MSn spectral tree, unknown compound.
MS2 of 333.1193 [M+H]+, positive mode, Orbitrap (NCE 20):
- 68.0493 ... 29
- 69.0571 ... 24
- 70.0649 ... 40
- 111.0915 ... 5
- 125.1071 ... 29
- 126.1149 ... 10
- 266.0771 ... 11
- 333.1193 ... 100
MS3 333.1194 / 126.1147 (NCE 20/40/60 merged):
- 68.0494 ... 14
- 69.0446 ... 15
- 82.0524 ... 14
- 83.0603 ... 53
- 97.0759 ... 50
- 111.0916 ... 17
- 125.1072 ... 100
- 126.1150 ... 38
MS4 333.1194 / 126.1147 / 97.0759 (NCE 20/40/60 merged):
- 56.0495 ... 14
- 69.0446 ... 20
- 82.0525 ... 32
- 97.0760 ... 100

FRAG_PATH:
C13H19F2N4O2S+, minus C6H5F2N2O2S gives C7H14N2+, minus C2H5 gives C5H9N2+
- Composition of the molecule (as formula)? C13H18F2N4O2S
- Structure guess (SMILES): O=S(=O)(c1ccn(C2CC2(F)F)n1)N(C1CC1)C1CCNC1
